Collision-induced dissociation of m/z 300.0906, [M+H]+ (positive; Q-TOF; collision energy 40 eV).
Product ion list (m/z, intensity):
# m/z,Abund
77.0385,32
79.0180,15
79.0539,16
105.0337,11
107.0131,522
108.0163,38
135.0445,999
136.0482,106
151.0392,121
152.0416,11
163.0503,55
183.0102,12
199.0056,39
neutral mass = 299.0827
precursor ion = C13H18NO5S+
fragments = 199.0056 C8H7O4S+, 135.0445 C8H7O2+, 107.0131 C6H3O2+, 77.0385 C6H5+
diagnostic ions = 77.0385 = phenyl
formula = C13H17NO5S
rdbe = 6
groups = sulfonamide, benzene ring
smiles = O=S(=O)(NCC1CCOC1)c1ccc2c(c1)OCCO2
